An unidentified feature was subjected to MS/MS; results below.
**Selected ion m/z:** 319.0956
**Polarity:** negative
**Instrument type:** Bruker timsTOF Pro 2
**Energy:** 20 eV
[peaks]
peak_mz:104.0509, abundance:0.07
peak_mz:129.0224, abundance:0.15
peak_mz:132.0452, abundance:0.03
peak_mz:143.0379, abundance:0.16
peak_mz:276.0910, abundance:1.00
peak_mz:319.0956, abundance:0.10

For [M-H]- the neutral molecule weighs 319.0956 + 1.0073 = 320.1029.
formula_candidates=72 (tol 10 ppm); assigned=C15H17ClN4O2; error=-3.5 ppm; rdbe=9
Can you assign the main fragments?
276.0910 C14H15ClN3O-, loss of isocyanic acid (CHNO)
143.0379 C6H8ClN2-, loss of C9H8N2O2
129.0224 C5H6ClN2-, loss of C10H10N2O2
104.0509 C7H6N-, loss of C8H10ClN3O2
Rough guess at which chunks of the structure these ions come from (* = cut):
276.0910 *C(NC(=O)Cn1nc(C)c(Cl)c1C)c1ccccc1
143.0379 *Cn1nc(C)c(Cl)c1C
129.0224 *n1nc(C)c(Cl)c1C
104.0509 *NC(*)c1ccccc1
These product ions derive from Cc1nn(CC(=O)NC(C(N)=O)c2ccccc2)c(C)c1Cl, molecular formula C15H17ClN4O2.
